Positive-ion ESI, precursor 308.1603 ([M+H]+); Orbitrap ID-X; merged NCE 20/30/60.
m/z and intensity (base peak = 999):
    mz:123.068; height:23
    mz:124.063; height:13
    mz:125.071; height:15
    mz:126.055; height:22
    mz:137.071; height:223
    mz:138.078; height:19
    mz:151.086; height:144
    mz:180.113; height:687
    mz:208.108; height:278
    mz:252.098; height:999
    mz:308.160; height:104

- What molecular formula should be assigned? C15H21N3O4
- Output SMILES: COc1cc(N2CCN(C(=O)OC(C)(C)C)CC2=O)ccn1
